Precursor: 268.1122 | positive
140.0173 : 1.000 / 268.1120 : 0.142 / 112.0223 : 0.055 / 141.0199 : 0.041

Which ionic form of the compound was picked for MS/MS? [M+H]+
Which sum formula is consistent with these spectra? C12H17N3O2S
Note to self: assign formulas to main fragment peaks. 140.0173 C6H6NOS+; 112.0223 C5H6NS+
Contained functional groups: amide; piperazine; thiazole
Compound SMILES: CC(=O)N1CCN(C(=O)CCc2cscn2)CC1
MS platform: Bruker timsTOF Pro 2
CE: 20 eV
Collision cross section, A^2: 159.1
